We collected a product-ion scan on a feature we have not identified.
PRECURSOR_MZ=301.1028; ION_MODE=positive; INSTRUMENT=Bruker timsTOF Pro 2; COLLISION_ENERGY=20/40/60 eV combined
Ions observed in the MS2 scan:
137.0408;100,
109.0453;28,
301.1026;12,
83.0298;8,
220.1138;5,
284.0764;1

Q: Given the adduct [M+H]+, what is the neutral mass? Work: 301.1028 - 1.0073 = 300.0955 Da.
formula_candidates=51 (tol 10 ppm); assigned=C13H17FN2O3S; error=+3.8 ppm; rdbe=6
Fragment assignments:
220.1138 C13H15FNO+, loss of H3NO2S
109.0453 C7H6F+, loss of C6H12N2O3S; fluorobenzyl
Bond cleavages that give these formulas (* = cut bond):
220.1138 *C1CCCN(C(=O)c2cccc(C)c2F)C1
109.0453 *c1cccc(C)c1F
Record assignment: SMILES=Cc1cccc(C(=O)N2CCCC(S(N)(=O)=O)C2)c1F; formula=C13H17FN2O3S
